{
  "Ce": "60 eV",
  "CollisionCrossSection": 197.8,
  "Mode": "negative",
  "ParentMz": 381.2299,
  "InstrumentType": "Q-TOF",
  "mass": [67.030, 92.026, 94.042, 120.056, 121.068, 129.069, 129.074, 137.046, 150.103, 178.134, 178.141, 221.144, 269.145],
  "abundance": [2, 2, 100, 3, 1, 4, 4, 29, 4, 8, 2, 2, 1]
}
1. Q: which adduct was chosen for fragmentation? [M-H]-
2. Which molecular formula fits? C22H30N4O2
3. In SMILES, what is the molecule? CC(C)(C)C1CCNc2c(C(=O)NCC3(c4ccccc4)CC(O)C3)cnn21
